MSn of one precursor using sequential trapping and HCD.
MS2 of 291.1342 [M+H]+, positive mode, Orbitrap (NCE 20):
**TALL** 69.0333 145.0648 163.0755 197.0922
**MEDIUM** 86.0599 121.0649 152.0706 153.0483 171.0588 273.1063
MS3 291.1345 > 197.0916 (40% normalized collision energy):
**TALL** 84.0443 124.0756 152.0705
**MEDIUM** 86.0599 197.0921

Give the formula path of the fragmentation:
C15H19N2O4+ -(C6H6O)-> C9H13N2O3+
FORMULA: C15H18N2O4
SMILES: O=C1CCC(NC(=O)CCCOc2ccccc2)C(=O)N1
